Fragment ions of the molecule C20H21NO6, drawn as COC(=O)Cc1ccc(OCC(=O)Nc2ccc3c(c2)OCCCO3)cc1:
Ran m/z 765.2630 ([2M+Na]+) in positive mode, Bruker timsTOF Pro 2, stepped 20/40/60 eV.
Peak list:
# MZ|Abundance|Annotation
394.125|1.00|C20H21NNaO6+
144.044|0.10|C9H6NO+
228.060|0.05|
